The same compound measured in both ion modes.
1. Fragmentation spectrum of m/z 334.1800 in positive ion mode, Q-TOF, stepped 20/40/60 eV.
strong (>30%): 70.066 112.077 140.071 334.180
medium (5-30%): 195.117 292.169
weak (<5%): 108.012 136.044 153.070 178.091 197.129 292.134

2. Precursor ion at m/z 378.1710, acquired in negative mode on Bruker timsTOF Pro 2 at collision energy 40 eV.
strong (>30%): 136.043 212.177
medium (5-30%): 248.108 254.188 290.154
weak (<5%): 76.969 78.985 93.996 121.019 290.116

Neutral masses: 333.1727 from 334.1800 as [M+H]+, 333.1728 from 378.1710 as [M+HCOO]-.
FORMULA: C14H27N3O4S
FRAGMENTS: from the [M+HCOO]- precursor, 290.154 C12H24N3O3S-; 254.188 C13H24N3O2-; 248.108 C9H18N3O3S-; 212.177 C11H22N3O-; 136.043 C4H10NO2S-
SMILES: CC(=O)N1CCCC1C(=O)NCCCN(C(C)C)S(C)(=O)=O
